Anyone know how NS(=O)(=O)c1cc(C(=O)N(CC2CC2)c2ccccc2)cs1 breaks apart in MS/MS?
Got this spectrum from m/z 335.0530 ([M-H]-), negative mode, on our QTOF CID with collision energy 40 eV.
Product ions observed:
77.964 : 100 = NO2S-
79.981 : 15 = H2NO2S-
82.993 : 4
157.012 : 8
159.025 : 6
176.006 : 5
335.054 : 11 = C15H15N2O3S2-
CCS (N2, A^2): 192.4
